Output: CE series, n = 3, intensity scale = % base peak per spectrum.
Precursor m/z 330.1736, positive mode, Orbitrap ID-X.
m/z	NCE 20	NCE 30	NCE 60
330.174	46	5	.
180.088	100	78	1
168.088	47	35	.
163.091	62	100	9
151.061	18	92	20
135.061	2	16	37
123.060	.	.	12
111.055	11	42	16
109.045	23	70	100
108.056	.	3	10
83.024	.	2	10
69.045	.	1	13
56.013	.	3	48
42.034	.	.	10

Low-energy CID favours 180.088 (C7H10N5O+), whereas high-energy CID favours 109.045 (C7H6F+).
Q: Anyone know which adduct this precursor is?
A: [M+H]+
Q: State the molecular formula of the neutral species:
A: C17H20FN5O
Q: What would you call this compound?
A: N-({1-[(4-fluorophenyl)methyl]cyclopropyl}methyl)-5H,6H,7H,8H-[1,2,4]triazolo[1,5-a]pyrazine-7-carboxamide
Q: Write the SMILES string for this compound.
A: O=C(NCC1(Cc2ccc(F)cc2)CC1)N1CCn2ncnc2C1
